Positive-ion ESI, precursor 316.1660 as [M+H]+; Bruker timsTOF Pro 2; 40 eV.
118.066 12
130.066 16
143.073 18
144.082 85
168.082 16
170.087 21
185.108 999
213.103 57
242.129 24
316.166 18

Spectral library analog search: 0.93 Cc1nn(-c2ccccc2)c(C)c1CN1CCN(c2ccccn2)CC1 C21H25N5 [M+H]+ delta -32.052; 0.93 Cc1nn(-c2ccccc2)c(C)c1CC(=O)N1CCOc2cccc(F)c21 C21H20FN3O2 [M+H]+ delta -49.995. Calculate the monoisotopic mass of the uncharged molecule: 315.1583. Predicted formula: C17H21N3O3. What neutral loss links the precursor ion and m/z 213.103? C4H9NO2. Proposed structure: Cc1nn(-c2ccccc2)c(C)c1CC(=O)NCC(C)C(=O)O.
